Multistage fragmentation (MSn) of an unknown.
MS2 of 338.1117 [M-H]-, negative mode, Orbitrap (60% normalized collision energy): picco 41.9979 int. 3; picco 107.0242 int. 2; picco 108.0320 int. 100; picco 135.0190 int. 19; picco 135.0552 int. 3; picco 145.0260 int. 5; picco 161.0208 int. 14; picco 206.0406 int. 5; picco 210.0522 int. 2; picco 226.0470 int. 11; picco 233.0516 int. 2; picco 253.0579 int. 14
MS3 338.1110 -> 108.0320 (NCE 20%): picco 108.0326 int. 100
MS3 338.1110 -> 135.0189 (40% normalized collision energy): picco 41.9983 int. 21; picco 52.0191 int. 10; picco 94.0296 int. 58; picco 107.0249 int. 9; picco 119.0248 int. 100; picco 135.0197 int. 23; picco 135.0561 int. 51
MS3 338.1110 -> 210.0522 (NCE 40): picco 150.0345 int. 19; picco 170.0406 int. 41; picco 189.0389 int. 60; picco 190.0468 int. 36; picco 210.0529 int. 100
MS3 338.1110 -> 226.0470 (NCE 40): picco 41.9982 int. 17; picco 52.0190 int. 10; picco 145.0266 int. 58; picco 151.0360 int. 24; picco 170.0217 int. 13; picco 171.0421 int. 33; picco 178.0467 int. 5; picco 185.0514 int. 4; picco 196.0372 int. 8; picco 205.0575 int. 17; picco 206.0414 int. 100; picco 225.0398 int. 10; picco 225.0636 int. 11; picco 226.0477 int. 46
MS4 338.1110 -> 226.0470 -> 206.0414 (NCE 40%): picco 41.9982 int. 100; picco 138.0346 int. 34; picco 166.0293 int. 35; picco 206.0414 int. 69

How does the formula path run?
C16H15F3N3O2- -(C11H11F3NO)-> C5H4N2O-
C16H15F3N3O2- -(C10H12F3N)-> C6H3N2O2-
C16H15F3N3O2- -(C5H8N2O2)-> C11H7F3N-
FORMULA	C16H16F3N3O2
SMILES	CC(N)CC(=O)Nc1ccc(Oc2ccc(C(F)(F)F)cc2)nc1
